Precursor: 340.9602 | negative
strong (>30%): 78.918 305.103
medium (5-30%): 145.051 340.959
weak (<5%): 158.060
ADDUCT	[M-H]-
FORMULA	C12H11BrN2O3S
PRECURSOR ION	C12H10BrN2O3S-
SMILES	O=C(Nc1nccs1)C1C2CC3C(OC(=O)C31)C2Br
INSTRUMENT	Orbitrap ID-X
COLLISION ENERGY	stepped or merged NCE 15/20/60
